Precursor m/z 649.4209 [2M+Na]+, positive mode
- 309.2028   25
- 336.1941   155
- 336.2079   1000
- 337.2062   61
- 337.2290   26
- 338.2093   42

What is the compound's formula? C19H27N3O
Which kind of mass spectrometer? Bruker timsTOF Pro 2
Collision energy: 20/40/60 eV combined
Collision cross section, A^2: 252.2
